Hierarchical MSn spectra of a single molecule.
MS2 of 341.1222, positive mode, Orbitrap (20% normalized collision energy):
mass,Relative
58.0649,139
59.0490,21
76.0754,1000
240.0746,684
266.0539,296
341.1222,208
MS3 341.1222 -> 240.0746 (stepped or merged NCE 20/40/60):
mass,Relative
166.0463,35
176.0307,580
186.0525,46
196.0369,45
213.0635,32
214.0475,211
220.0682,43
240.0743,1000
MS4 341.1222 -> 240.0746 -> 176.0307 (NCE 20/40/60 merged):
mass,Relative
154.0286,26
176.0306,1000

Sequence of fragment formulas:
C15H16F3N4O2+ -(C4H7NO2)-> C11H9F3N3+
{"adduct": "[M+H]+", "formula": "C15H15F3N4O2", "smiles": "CC(CO)NC(=O)Nc1cnc(-c2cccc(C(F)(F)F)c2)cn1"}
